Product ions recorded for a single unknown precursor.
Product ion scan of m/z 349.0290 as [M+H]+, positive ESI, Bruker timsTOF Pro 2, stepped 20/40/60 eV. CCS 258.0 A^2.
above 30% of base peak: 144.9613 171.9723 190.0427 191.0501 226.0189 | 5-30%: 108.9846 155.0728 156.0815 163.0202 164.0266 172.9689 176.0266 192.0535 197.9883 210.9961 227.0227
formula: C12H14Cl2N4O2S
smiles: CC(C)(NS(C)(=O)=O)c1cn(-c2cc(Cl)cc(Cl)c2)nn1
